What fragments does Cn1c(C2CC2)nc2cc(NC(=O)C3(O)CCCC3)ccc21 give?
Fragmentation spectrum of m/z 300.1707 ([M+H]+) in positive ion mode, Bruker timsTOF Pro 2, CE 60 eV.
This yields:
<mzs>157.075 171.090 172.088 173.060 174.067 187.111 188.118 198.067 210.103 214.098 254.165</mzs>
<intensities>36 30 100 42 31 37 30 26 45 60 28</intensities>
CCS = 179.8
